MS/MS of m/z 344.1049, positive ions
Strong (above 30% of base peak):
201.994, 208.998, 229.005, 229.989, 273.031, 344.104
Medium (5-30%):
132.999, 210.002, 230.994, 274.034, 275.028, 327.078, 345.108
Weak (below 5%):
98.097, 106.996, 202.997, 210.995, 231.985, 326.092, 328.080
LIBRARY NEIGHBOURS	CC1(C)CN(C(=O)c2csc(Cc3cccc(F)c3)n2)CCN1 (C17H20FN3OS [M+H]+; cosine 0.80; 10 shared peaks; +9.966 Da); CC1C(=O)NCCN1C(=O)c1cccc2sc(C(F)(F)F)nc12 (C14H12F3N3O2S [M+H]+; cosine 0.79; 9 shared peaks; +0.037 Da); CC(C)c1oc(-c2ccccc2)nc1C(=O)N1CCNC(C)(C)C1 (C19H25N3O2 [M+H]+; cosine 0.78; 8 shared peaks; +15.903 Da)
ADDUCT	[M+H]+
FORMULA	C15H16F3N3OS
FRAGMENTS	273.031 C11H8F3N2OS+, 229.989 C9H3F3NOS+, 229.005 C9H4F3N2S+
RDBE	8
SMILES	C1CN(C(=O)c2cccc3sc(C(F)(F)F)nc23)CC(C)(C)N1
INSTRUMENT	Bruker timsTOF Pro 2
COLLISION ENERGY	stepped 20/40/60 eV
CCS	166.9
